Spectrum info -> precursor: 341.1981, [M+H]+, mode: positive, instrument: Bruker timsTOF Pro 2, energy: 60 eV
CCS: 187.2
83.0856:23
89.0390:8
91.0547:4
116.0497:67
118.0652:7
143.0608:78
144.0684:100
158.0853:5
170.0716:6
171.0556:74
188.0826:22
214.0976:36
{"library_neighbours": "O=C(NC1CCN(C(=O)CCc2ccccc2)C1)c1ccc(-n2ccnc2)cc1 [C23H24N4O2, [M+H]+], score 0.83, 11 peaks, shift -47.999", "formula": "C19H24N4O2", "fragments": "214.0976 C12H12N3O+; 171.0556 C10H7N2O+; 144.0684 C9H8N2+; 143.0608 C9H7N2+; 116.0497 C8H6N+", "smiles": "O=C(NCCNC(=O)C1CCCCC1)c1cccc(-n2ccnc2)c1"}
